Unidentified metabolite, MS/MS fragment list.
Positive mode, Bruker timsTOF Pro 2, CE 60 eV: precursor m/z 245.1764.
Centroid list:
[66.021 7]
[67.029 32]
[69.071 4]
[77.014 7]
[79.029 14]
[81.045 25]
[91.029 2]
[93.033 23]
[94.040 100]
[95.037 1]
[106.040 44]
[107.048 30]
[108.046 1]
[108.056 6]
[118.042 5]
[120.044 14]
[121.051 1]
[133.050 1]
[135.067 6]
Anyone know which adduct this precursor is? [M+H]+
Enter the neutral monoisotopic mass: 244.1688
Formula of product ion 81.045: C4H5N2+
Identify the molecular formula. C14H20N4
From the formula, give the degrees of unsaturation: 7
Molecular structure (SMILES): CN(c1cnc(C#N)cn1)C1CCCCCCC1
